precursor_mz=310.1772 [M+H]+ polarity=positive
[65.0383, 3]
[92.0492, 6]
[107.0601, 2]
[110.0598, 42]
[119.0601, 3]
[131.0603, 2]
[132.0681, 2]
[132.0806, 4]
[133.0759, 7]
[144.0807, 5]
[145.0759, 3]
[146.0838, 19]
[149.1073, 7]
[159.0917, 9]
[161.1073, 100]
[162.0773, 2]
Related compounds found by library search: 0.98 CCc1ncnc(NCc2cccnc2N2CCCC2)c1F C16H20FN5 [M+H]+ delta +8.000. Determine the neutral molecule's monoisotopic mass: 309.1702. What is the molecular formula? C16H19N7. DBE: 11. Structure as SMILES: Cn1cnc2c(NCc3cccnc3N3CCCC3)ncnc21. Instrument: Orbitrap ID-X. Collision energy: 60% (normalized).
